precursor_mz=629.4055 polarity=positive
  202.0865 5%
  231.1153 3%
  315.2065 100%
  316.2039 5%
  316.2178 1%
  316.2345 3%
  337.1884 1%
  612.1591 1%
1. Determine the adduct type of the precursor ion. [2M+H]+
2. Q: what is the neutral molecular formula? C19H26N2O2
3. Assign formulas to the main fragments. 315.2065 C19H27N2O2+; 202.0865 C12H12NO2+
4. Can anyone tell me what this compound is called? 3-[(2-oxopyrrolidin-1-yl)methyl]-N-{[1-(propan-2-yl)cyclopropyl]methyl}benzamide
5. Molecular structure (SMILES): c1ccc(CN2CCCC2=O)cc1C(=O)NCC1(C(C)C)CC1
6. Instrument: Bruker timsTOF Pro 2
7. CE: 20 eV
8. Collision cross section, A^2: 248.2
